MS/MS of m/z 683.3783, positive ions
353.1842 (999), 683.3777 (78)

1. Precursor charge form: [2M+Na]+
2. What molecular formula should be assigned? C19H26N2O3
3. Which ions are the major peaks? 353.1842 C19H26N2NaO3+
4. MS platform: Bruker timsTOF Pro 2
5. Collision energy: 20 eV
6. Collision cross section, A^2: 281.7
